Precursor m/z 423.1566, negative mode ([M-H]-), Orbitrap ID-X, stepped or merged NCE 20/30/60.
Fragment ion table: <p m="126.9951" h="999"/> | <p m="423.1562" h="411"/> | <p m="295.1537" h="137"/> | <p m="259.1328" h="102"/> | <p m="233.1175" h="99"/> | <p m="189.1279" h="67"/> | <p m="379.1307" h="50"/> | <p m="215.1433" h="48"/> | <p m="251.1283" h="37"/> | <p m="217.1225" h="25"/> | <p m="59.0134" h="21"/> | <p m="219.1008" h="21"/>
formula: C22H29ClO6
name: cloprostenol
smiles: O=C(O)CCCC=CCC1C(O)CC(O)C1C=CC(O)COc1cccc(Cl)c1
